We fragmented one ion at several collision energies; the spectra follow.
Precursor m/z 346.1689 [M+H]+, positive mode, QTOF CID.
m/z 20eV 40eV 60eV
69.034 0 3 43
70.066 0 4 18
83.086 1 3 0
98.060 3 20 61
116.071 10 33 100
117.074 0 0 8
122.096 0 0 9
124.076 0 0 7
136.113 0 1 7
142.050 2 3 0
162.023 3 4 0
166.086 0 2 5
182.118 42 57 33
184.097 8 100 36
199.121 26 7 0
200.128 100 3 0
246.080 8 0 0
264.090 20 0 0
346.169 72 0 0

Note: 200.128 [C10H18NO3+] is the top peak at low CE, replaced by 116.071 [C5H10NO2+] once the energy is high.
Question: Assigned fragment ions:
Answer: 264.090 C10H18NO5S+; 200.128 C10H18NO3+; 199.121 C10H17NO3+; 184.097 C9H14NO3+; 182.118 C10H16NO2+; 116.071 C5H10NO2+; 98.060 C5H8NO+; 70.066 C4H8N+
Question: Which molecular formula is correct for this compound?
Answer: C16H27NO5S
Question: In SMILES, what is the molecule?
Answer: CC(C)C(C(=O)N1CCC(C(=O)O)C1)S(=O)(=O)C1CCCCC1
